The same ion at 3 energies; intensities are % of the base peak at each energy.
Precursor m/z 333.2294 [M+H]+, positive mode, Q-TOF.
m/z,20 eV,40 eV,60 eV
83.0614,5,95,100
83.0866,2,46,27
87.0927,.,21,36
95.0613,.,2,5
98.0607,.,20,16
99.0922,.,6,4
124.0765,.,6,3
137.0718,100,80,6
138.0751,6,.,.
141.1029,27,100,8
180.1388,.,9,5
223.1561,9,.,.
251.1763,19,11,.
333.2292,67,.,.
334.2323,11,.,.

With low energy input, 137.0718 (C7H9N2O+) is the prominent product ion; with high energy input, 83.0614 (C4H7N2+) is.
Q: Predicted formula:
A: C18H28N4O2
Q: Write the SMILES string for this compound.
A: Cc1cnn(CCC(=O)N2CCN(C(=O)C3CCCCC3)CC2)c1
